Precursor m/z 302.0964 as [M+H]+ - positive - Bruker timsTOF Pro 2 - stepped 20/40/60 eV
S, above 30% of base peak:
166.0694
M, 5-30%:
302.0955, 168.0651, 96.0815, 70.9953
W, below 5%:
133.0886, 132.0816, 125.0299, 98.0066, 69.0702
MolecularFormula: C15H15N3O2S
Structure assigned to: 3-[(2-cyclopentyl-1,3-thiazol-4-yl)methyl]-2H,3H-[1,3]oxazolo[4,5-b]pyridin-2-one
What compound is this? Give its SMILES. C1CCCC1c1nc(Cn2c(=O)oc3cccnc32)cs1
